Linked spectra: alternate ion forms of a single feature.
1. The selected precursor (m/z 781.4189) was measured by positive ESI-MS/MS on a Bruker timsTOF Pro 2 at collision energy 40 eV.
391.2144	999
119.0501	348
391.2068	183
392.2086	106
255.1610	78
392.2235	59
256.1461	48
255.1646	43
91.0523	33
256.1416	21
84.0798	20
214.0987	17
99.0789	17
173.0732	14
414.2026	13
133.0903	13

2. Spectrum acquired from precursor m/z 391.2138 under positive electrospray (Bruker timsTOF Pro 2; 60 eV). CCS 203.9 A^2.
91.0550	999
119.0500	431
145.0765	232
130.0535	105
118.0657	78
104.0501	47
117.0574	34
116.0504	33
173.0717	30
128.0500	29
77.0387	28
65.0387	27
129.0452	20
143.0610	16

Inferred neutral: 390.2058 from 781.4189 as [2M+H]+, 390.2065 from 391.2138 as [M+H]+
1. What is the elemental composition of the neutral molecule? C23H26N4O2
2. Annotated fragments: from the [2M+H]+ precursor, 391.2144 C23H27N4O2+, 256.1461 C15H18N3O+, 255.1610 C15H19N4+, 119.0501 C8H7O+, 91.0523 C7H7+
3. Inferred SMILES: c1c(C(=O)N2CCC(NC(=O)c3cccc(C)c3)CC2)cc(C#N)cc1N(C)C
